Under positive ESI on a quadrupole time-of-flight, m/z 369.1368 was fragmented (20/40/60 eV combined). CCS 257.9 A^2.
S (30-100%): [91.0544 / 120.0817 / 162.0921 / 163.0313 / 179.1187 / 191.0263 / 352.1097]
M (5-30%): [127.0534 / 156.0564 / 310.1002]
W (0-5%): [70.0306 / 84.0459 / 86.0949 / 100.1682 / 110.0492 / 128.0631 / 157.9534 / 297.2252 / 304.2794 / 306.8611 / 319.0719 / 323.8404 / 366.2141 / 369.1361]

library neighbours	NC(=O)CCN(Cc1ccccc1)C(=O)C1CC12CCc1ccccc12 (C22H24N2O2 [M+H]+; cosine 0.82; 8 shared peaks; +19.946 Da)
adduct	[M+H]+
formula	C21H21ClN2O2
fragments	352.1097 C21H19ClNO2+, 310.1002 C19H17ClNO+, 191.0263 C11H8ClO+, 179.1187 C10H15N2O+, 163.0313 C10H8Cl+, 162.0921 C10H12NO+, 120.0817 C8H10N+, 91.0544 C7H7+
diagnostic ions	91.0544 = benzyl/tropylium
groups	amide, benzene ring, aryl chloride
smiles	NC(=O)CCN(Cc1ccccc1)C(=O)C1C2Cc3cc(Cl)ccc3C21
